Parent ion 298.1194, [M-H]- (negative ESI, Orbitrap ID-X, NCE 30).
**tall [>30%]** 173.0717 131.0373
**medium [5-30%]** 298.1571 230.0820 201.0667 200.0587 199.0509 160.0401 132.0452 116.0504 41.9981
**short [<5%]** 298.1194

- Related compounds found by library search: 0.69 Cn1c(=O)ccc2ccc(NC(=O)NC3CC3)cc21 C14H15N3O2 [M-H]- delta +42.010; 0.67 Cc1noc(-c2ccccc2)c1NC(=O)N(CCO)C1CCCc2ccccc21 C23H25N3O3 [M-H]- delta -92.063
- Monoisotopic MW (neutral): 299.1270
- Formulas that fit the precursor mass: C16H17N3O3 (-1.1 ppm), C12H21F3NO2P (+1.6 ppm), C11H17F4N3O2 (+3.3 ppm), C9H23ClN5O2P (-3.7 ppm), C16H20ClF2N (+4.8 ppm); 17 CHNOPSFCl formulas within 5 ppm
- Give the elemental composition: C16H17N3O3
- Which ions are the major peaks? 200.0587 C11H8N2O2-; 199.0509 C11H7N2O2-; 173.0717 C10H9N2O-; 160.0401 C9H6NO2-; 41.9981 CNO-
- Going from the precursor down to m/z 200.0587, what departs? C5H8NO
- Which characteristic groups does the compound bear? amide; lactam; benzene ring
- Proposed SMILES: Cc1noc(-c2ccccc2)c1NC(=O)C1CCNC(=O)C1
